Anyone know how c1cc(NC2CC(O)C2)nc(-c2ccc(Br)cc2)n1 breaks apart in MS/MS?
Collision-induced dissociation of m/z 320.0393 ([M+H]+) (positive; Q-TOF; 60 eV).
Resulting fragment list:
69.045 66
95.061 44
103.042 18
154.950 15 C6H4Br+
181.960 100
232.970 40 C10H6BrN2+
249.002 19
CCS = 169.9
